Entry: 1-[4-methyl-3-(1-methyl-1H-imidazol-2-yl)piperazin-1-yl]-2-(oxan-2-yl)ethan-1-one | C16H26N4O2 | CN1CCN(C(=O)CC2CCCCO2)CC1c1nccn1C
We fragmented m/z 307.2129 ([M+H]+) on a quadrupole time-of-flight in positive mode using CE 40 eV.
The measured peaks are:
MZ=99.092|INT=100
MZ=225.160|INT=77
MZ=98.084|INT=35
MZ=83.061|INT=32
MZ=85.066|INT=26
MZ=97.076|INT=12
MZ=84.069|INT=11
MZ=141.103|INT=11
MZ=127.076|INT=7
MZ=183.150|INT=5
MZ=125.071|INT=4
MZ=210.137|INT=3
MZ=81.070|INT=2
MZ=182.118|INT=2
CCS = 166.1
